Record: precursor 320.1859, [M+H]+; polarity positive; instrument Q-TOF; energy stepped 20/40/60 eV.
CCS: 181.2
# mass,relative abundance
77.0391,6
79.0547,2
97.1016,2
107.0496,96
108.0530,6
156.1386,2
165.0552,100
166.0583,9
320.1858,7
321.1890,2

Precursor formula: C18H26NO4+
Note: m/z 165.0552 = C9H9O3+
Informative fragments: 107.0496 = hydroxybenzyl; 77.0391 = phenyl
Empirical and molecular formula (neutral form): C18H25NO4
Proposed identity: 2-{4-[(1-cycloheptyl-N-methylformamido)methyl]phenoxy}acetic acid
Structure, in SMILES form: CN(Cc1ccc(OCC(=O)O)cc1)C(=O)C1CCCCCC1
